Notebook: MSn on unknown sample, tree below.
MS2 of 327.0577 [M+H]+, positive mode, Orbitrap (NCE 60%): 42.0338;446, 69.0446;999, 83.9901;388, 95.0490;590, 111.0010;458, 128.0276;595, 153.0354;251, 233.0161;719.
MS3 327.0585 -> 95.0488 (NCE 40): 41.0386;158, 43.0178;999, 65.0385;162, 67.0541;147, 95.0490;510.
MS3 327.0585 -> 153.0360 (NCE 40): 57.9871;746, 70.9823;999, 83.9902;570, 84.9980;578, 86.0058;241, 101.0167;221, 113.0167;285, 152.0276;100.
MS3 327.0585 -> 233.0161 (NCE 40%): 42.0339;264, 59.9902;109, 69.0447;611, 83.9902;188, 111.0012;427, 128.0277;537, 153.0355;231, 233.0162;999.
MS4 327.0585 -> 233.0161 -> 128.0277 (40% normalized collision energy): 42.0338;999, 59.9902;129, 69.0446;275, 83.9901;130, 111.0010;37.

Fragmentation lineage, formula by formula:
C12H15N4O3S2+ -(C6H8N4O2S2)-> C6H7O+
C12H15N4O3S2+ -(C6H6O)-> C6H9N4O2S2+
Suggest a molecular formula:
C12H14N4O3S2
What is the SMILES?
Cc1ccc(CNS(=O)(=O)c2c(C)nc3sc(C)nn23)o1
Q: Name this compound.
2,6-DIMETHYL-N-[(5-METHYLFURAN-2-YL)METHYL]IMIDAZO[2,1-B][1,3,4]THIADIAZOLE-5-SULFONAMIDE
